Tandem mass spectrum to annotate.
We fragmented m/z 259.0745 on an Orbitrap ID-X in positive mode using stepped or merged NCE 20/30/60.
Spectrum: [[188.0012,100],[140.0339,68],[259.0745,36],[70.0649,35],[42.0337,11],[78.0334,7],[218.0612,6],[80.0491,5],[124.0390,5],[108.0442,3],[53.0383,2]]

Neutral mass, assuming [M+H]+: 259.0745 - 1.0073 = 258.0672 Da.
Candidates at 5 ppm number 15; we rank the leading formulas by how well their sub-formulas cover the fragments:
C10H14N2O4S -0.8 ppm, 100%
C8H16F2N2OS2 0.0 ppm, 91%
C8H8F2N6O2 -1.8 ppm, 72%
Peak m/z 124.0390 is consistent with C6H6NO2+, a subformula of C10H14N2O4S but not of C8H16F2N2OS2.
Taking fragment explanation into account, C10H14N2O4S ranks highest (-0.8 ppm; RDBE 5).
Peak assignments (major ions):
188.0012 C6H6NO4S+, loss of pyrrolidine (C4H9N)
124.0390 C6H6NO2+, loss of C4H9NO2S
108.0442 C6H6NO+, loss of C4H9NO3S
80.0491 C5H6N+, loss of C5H9NO4S
78.0334 C5H4N+, loss of C5H11NO4S
70.0649 C4H8N+, loss of C6H7NO4S; pyrrolinium (proline/pyrrolidine immonium)
42.0337 C2H4N+, loss of C8H11NO4S
Substructures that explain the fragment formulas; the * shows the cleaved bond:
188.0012 *S(=O)(=O)c1cc(C(=O)O)n(C)c1
124.0390 *c1cc(C(=O)O)n(C)c1
108.0442 *C(=O)c1cc(*)cn1C
80.0491 *c1cc(*)n(C)c1
The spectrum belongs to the C10H14N2O4S compound Cn1cc(S(=O)(=O)N2CCCC2)cc1C(=O)O.
